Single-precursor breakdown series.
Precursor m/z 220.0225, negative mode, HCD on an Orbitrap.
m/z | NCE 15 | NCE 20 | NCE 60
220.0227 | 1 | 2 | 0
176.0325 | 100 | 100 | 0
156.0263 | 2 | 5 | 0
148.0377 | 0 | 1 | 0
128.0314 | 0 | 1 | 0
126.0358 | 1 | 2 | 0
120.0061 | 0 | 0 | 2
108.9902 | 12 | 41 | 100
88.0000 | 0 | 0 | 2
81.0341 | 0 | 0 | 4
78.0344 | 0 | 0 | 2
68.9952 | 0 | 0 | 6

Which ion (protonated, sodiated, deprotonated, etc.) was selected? [M-H]-. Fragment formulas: 176.0325 C7H5F3NO-. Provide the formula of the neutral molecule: C8H6F3NO3. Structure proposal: O=C(O)c1oc(C2CC2)nc1C(F)(F)F.
